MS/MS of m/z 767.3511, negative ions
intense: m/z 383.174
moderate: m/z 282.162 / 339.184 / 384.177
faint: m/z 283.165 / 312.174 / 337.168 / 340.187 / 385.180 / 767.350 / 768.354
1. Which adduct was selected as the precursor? [2M-H]-
2. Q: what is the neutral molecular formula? C20H24N4O4
3. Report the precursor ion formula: C40H47N8O8-
4. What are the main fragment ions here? 339.184 C19H23N4O2-, 282.162 C17H20N3O-
5. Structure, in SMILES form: Cn1cc(C(=O)Nc2ccc(C(=O)NCC(=O)O)cc2)c(C2CCCCC2)n1
6. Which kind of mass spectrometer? Bruker timsTOF Pro 2
7. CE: stepped 20/40/60 eV
8. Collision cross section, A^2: 225.2
